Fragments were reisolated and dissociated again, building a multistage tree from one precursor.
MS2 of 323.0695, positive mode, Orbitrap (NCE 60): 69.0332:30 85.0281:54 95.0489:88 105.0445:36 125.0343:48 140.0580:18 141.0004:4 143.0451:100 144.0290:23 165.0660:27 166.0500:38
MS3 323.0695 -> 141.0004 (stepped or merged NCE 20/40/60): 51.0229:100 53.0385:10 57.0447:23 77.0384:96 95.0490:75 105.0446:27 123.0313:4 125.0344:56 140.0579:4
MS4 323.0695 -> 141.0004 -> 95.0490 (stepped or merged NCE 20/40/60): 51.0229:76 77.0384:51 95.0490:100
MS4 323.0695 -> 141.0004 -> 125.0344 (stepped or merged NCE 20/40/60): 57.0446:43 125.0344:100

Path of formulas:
C14H15N2O5S+ -(C8H10N2O3)-> C6H5O2S+
Ion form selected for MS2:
[M+H]+
Give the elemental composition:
C14H14N2O5S
Identify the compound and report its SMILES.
CC(=NNS(=O)(=O)c1ccccc1)c1c(O)cc(C)oc1=O
